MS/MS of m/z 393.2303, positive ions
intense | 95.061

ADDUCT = [M+H]+
NEUTRAL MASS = 392.2224
FORMULA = C20H29FN4O3
FRAGMENTS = 95.061 C5H7N2+
SMILES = CN(CC1CC(F)CN1Cc1cnn(C)c1)C(=O)C1(C(=O)O)CC2CCC1C2
INSTRUMENT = Bruker timsTOF Pro 2
COLLISION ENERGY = 60 eV
CCS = 190.6
